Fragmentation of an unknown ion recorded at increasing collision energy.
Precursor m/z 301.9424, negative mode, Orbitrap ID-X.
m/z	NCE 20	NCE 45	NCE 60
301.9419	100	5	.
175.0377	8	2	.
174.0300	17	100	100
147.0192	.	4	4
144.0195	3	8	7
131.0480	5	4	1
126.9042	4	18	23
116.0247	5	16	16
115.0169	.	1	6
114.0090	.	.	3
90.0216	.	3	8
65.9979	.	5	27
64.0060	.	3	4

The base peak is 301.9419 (C8H5IN3O2-) when the collision energy is low and 174.0300 (C8H4N3O2-) when it is high.
Adduct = [M-H]-
Fragments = 174.0300 C8H4N3O2-; 126.9042 I-; 116.0247 C6H2N3-
Formula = C8H6IN3O2
Smiles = COC(=O)c1cnc2n[nH]c(I)c2c1
Name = METHYL 3-IODO-1H-PYRAZOLO[3,4-B]PYRIDINE-5-CARBOXYLATE
